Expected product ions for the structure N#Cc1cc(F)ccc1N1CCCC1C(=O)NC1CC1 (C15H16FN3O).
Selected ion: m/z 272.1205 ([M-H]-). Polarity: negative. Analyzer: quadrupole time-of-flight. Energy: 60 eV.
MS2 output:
strong (>30%): 120.025
medium (5-30%): 88.019 100.019 110.041 134.040 135.037 139.029 159.037 161.052 187.031
weak (<5%): 90.034 141.044
CCS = 162.9
